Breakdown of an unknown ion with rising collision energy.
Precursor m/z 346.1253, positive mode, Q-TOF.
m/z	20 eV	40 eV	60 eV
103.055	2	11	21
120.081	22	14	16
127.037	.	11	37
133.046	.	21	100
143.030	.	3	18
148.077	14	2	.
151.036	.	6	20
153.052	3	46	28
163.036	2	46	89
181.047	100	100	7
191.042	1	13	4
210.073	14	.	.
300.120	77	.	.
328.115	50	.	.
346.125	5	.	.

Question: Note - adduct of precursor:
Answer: [M+H]+
Question: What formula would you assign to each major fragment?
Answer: 328.115 C19H16F2NO2+, 300.120 C18H16F2NO+, 210.073 C11H10F2NO+, 181.047 C10H7F2O+, 163.036 C10H5F2+, 153.052 C9H7F2+, 151.036 C9H5F2+, 127.037 C7H5F2+
Question: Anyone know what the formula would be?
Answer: C19H17F2NO3
Question: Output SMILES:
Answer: O=C(O)C(CNC(=O)C1CC1c1cccc(F)c1F)c1ccccc1
